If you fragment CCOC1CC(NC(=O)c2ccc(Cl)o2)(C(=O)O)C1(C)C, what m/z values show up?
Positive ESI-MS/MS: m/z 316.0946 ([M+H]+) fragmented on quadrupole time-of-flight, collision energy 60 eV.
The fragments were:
"128.9740","1.000" C5H2ClO2+;
"100.9790","0.120" C4H2ClO+;
"79.0546","0.028" C6H7+;
"77.0392","0.036" C6H5+;
"72.9844","0.262" C3H2Cl+
